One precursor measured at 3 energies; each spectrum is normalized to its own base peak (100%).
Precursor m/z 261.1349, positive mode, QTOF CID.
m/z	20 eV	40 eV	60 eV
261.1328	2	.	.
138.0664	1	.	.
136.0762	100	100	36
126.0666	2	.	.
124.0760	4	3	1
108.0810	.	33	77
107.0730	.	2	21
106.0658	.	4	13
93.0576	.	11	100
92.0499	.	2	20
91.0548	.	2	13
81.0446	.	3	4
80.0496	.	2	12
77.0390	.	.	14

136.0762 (C8H10NO+) rules the low-energy spectrum, and 93.0576 (C6H7N+) rules the high-energy one.
Q: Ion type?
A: [M+H]+
Q: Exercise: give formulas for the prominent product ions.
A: 136.0762 C8H10NO+; 108.0810 C7H10N+; 107.0730 C7H9N+; 106.0658 C7H8N+; 93.0576 C6H7N+; 92.0499 C6H6N+; 80.0496 C5H6N+
Q: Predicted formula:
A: C13H16N4O2
Q: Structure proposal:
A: n1cccn1CC(=O)NCc1c(C)cc(C)[nH]c1=O
